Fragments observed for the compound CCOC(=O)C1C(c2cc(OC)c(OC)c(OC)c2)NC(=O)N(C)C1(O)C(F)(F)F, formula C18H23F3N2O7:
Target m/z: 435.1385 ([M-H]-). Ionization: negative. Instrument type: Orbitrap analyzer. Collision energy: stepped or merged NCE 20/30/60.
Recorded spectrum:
strong (>30%): 41.9979 68.9950 73.0399 113.0235 183.0264
medium (5-30%): 136.9846 319.0939 365.1355
weak (<5%): 126.0161 169.0229 179.0702 378.1173
